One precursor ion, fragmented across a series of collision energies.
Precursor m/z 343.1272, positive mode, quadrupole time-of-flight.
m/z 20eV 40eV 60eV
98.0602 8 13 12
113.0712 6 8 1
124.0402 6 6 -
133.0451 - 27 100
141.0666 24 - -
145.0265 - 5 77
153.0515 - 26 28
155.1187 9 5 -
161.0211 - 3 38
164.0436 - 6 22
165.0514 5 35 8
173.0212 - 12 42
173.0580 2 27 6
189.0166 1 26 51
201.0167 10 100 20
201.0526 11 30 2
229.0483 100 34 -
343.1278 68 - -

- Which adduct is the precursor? [M+H]+
- Assigned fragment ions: 229.0483 C11H8F3O2+, 201.0526 C10H8F3O+, 201.0167 C9H4F3O2+, 189.0166 C8H4F3O2+, 173.0580 C9H8F3+, 173.0212 C8H4F3O+, 165.0514 C10H7F2+, 164.0436 C10H6F2+
- Suggest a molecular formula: C16H17F3N2O3
- Which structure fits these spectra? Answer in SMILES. C=CCOc1ccc(C(F)(F)F)cc1C(=O)N1CCC(C(N)=O)C1
